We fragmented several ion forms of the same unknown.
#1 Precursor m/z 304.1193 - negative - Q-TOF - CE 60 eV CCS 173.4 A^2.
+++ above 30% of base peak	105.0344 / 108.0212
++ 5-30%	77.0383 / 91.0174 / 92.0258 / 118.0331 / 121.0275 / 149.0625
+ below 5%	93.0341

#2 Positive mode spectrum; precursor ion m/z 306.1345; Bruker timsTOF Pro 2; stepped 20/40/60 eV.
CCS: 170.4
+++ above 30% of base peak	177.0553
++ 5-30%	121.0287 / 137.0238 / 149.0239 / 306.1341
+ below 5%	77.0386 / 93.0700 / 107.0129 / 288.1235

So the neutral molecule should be 305.1266 from 304.1193 as [M-H]-, 305.1272 from 306.1345 as [M+H]+.
FORMULA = C16H19NO5
FRAGMENTS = from the [M+H]+ precursor, 177.0553 C10H9O3+, 149.0239 C8H5O3+, 137.0238 C7H5O3+, 121.0287 C7H5O2+, 107.0129 C6H3O2+
SMILES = O=C(O)C1CCCN(C(=O)c2ccc3c(c2)OCCCO3)C1
